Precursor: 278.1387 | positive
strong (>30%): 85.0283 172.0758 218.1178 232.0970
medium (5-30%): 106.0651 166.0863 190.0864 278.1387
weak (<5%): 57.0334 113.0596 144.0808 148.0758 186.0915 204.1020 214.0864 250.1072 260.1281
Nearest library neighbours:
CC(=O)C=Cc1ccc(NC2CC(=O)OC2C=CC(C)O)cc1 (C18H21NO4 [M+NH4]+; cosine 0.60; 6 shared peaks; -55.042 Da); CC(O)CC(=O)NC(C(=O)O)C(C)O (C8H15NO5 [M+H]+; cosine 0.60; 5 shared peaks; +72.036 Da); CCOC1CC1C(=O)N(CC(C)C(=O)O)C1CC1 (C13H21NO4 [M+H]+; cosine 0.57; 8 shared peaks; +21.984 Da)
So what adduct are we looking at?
[M+H]+
Chemical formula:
C15H19NO4
Key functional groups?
carboxylic acid, amide, benzene ring
Elucidated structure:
CCOC1CC1C(=O)Nc1ccc(CCC(=O)O)cc1
Which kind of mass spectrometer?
Orbitrap ID-X
Energy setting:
NCE 20
